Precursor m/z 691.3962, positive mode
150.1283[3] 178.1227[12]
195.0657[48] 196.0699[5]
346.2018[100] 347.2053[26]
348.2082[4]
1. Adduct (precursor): [2M+H]+
2. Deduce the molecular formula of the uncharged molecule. C20H27NO4
3. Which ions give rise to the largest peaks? 346.2018 C20H28NO4+, 195.0657 C10H11O4+, 178.1227 C11H16NO+
4. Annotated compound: 2-(5-{2-azaspiro[5.5]undec-8-ene-2-carbonyl}-2-methoxyphenoxy)ethan-1-ol
5. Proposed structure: COc1ccc(C(=O)N2CCCC3(CC=CCC3)C2)cc1OCCO
6. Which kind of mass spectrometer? Bruker timsTOF Pro 2
7. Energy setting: 60 eV
8. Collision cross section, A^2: 260.1
